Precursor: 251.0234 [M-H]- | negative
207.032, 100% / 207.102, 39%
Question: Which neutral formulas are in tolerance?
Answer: C7H10FN2O5P (-1.8 ppm), C11H9ClN2O3 (+2.0 ppm), C9H11ClF2N2S (+2.9 ppm), C8H13Cl2F3O (+4.4 ppm), C9H5FN4O4 (+4.7 ppm); 15 CHNOPSFCl formulas within 5 ppm
Question: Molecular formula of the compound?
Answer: C11H9ClN2O3
Question: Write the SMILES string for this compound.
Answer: O=C(O)C1=NN(c2ccc(Cl)cc2)C(=O)CC1
Question: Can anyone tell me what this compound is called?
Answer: 1-(4-chlorophenyl)-6-oxo-1,4,5,6-tetrahydropyridazine-3-carboxylic acid
Question: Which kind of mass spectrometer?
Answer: Orbitrap ID-X
Question: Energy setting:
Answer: stepped or merged NCE 20/30/60
